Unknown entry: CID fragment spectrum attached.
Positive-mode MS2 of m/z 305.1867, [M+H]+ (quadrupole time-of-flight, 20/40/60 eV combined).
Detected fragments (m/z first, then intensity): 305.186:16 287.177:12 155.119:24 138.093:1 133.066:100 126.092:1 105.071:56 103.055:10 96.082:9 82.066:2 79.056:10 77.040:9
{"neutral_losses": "H2O (water) to 287.177", "diagnostic_ions": "77.040 = phenyl", "formula": "C17H24N2O3", "groups": "amide, alcohol, benzene ring, piperidine", "smiles": "CNC(=O)CC1(O)CCCN(C(=O)c2cc(C)ccc2C)C1", "name": "2-[1-(2,5-dimethylbenzoyl)-3-hydroxypiperidin-3-yl]-N-methylacetamide"}
